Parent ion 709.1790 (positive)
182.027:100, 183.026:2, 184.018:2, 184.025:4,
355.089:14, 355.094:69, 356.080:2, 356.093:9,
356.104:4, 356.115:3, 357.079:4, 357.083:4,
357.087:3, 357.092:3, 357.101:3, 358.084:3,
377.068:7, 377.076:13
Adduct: [2M+H]+
Neutral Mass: 354.0850
Formula: C16H16F2N2O3S
Fragments: 182.027 C8H8NO2S+
Smiles: CN(CC(=O)NCc1cccc(OC(F)F)c1)C(=O)c1cccs1
Name: N-{[3-(difluoromethoxy)phenyl]methyl}-2-[N-methyl-1-(thiophen-2-yl)formamido]acetamide
Instrument: Bruker timsTOF Pro 2
Collision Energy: 20 eV
Ccs: 245.5
